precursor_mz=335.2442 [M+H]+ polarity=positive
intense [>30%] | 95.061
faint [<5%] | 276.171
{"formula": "C18H30N4O2", "smiles": "CC(C)N(Cc1cnn(C)c1)C(=O)CNC(=O)CC1CCCCC1", "instrument": "Bruker timsTOF Pro 2", "collision_energy": "20 eV", "ccs": "183.2"}
